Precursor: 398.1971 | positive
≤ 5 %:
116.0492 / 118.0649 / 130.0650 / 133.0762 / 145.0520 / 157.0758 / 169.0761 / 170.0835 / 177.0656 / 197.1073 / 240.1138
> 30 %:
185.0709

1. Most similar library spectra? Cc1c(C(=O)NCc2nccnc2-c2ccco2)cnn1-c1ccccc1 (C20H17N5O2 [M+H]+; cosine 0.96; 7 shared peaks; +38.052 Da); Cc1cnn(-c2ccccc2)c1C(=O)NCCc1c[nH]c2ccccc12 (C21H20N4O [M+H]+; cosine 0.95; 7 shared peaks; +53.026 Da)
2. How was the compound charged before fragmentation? [M+H]+
3. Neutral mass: 397.1903
4. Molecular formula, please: C24H23N5O
5. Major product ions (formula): 197.1073 C13H13N2+, 185.0709 C11H9N2O+
6. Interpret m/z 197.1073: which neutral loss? C11H11N3O
7. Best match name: 2-[1-(5-methyl-1-phenyl-1H-pyrazole-4-carbonyl)piperidin-4-yl]-1,8-naphthyridine
8. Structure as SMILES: Cc1c(C(=O)N2CCC(c3ccc4cccnc4n3)CC2)cnn1-c1ccccc1
9. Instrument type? Orbitrap ID-X
10. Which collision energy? 60% (normalized)
